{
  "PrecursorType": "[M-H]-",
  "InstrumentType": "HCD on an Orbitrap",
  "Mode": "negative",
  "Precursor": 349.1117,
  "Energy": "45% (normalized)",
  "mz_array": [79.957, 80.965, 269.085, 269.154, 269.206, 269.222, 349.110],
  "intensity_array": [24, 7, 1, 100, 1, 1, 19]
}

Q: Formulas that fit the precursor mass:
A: C13H21Cl2FN6 (+0.3 ppm), C18H22O5S (+0.5 ppm), C9H23ClN4O8 (-4.2 ppm), C11H19FN6O4S (+4.9 ppm); 49 CHNOPSFCl formulas within 5 ppm
Q: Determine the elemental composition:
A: C18H22O5S
Q: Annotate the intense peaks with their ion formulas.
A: 269.154 C18H21O2-; 80.965 HO3S-; 79.957 O3S-
Q: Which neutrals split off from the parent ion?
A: O3S (sulfur trioxide) to 269.154
Q: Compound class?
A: Steroids and steroid derivatives / Sulfated steroids
Q: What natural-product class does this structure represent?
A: Terpenoids; Steroids; Estrane steroids
Q: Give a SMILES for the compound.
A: CC12CCC3c4ccc(OS(=O)(=O)O)cc4CCC3C1CCC2=O
Q: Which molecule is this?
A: Estrone sulfate
